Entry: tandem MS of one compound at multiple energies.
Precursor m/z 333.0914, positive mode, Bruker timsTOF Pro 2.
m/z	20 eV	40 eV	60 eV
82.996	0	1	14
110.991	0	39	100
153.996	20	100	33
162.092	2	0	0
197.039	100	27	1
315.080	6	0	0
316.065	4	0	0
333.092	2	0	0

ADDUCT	[M+H]+
FRAGMENTS	153.996 C6H4NO2S+; 110.991 C5H3OS+; 82.996 C4H3S+
FORMULA	C16H16N2O4S
SMILES	NC(=O)c1ccc(C(=O)N2CCOc3ccccc3C2CO)s1
